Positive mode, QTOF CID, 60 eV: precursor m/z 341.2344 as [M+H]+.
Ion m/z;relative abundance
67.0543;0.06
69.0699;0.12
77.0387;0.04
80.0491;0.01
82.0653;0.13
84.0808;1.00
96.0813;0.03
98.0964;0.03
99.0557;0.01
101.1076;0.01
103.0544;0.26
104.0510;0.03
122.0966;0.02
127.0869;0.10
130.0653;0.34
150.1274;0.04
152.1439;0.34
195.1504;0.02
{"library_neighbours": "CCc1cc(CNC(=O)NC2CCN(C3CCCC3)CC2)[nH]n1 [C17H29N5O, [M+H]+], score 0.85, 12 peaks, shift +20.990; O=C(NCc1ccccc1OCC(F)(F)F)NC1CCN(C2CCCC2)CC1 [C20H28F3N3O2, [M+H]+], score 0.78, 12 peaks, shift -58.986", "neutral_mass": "340.2263", "formula": "C20H28N4O", "smiles": "CC(NC(=O)NC1CCN(C2CCCC2)CC1)c1cccc(C#N)c1"}
